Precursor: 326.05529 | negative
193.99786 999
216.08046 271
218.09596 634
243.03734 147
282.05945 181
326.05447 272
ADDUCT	[M-H]-
CANDIDATE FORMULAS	C13H20Cl2FNOS (-0.3 ppm), C9H10ClF4N7 (+1.0 ppm), C10H16F2N3O3PS (+2.3 ppm), C16H13ClF3NO (-3.7 ppm); 42 CHNOPSFCl formulas within 5 ppm
FORMULA	C16H13ClF3NO
SMILES	O=C(CCc1ccccc1)Nc1cc(C(F)(F)F)ccc1Cl
INSTRUMENT	Orbitrap ID-X
COLLISION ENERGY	45% (normalized)
